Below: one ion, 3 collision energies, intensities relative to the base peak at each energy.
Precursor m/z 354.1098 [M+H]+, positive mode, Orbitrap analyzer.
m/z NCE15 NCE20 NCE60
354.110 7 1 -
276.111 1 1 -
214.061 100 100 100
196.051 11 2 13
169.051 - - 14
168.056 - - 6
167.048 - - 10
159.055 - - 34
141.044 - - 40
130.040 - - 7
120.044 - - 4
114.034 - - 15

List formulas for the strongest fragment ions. 196.051 C11H6N3O+; 169.051 C9H5N4+; 141.044 C9H5N2+
Give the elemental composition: C19H11N7O
Structure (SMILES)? N#Cc1cccc(-n2ccc(-c3nc(-c4n[nH]c5ccccc45)no3)n2)c1
